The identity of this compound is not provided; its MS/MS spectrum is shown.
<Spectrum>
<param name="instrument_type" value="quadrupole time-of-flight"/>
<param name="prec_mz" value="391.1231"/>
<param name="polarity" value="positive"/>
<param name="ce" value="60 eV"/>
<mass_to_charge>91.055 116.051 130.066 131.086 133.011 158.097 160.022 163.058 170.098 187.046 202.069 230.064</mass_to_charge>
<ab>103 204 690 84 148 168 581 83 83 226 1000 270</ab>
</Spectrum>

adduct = [M+H]+
formula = C21H18N4O2S
smiles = CC(C)c1ccc(-c2nc(C(=O)Nc3cccc(-c4nnco4)c3)cs2)cc1
